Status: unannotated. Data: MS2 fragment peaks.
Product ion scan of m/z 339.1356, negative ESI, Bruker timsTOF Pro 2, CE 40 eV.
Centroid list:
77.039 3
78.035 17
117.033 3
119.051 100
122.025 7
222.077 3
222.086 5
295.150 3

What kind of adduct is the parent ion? [M-H]-
Which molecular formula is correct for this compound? C19H20N2O4
Enter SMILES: CC1(C)COC(c2ccccc2)CN1C(=O)c1ccc(C(=O)O)nc1
